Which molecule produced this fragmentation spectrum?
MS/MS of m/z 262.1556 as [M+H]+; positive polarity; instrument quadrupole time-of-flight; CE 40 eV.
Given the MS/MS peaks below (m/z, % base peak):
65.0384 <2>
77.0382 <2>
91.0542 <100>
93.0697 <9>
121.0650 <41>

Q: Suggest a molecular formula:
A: C14H19N3O2
Q: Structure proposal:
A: CCc1noc(CN(C)Cc2ccccc2OC)n1
